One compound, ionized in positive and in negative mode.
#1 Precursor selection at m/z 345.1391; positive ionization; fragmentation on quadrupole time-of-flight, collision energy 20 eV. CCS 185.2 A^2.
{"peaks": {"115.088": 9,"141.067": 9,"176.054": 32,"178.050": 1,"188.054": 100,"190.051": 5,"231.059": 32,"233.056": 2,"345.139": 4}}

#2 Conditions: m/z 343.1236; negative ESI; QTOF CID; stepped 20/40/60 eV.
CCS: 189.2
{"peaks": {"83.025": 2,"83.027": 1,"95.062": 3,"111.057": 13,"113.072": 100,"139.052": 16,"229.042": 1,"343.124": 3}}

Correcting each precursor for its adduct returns 344.1318 from 345.1391 as [M+H]+; 344.1309 from 343.1236 as [M-H]-.
{"formula": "C17H20N4O2S", "fragments": "from the [M-H]- precursor, 139.052 C6H7N2O2-, 113.072 C5H9N2O-, 111.057 C5H7N2O-", "smiles": "Cc1nc(-c2ccccc2)sc1CNC(=O)NCC(=O)NC1CC1"}
